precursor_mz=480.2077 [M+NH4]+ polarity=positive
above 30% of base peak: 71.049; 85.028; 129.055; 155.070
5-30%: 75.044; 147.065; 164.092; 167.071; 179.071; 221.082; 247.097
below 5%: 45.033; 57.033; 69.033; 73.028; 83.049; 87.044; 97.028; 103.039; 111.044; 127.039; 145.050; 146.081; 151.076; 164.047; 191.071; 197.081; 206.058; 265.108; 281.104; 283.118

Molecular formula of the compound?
C20H30O12
Structure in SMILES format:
COc1ccc(OC2OC(COC3OC(C)C(O)C(O)C3O)C(O)C(O)C2O)cc1OC
Instrument:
Orbitrap ID-X
Which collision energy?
NCE 30
